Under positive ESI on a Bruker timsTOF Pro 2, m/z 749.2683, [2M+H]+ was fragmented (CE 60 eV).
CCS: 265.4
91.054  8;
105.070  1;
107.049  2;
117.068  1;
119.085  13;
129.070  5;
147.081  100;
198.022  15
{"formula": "C19H22N2O4S", "fragments": "198.022 C8H8NO3S+, 147.081 C10H11O+, 129.070 C10H9+, 119.085 C9H11+, 91.054 C7H7+", "smiles": "C=CCOc1ccc(CN(C)C(=O)c2cccc(S(=O)(=O)NC)c2)cc1", "name": "N-methyl-3-(methylsulfamoyl)-N-{[4-(prop-2-en-1-yloxy)phenyl]methyl}benzamide"}
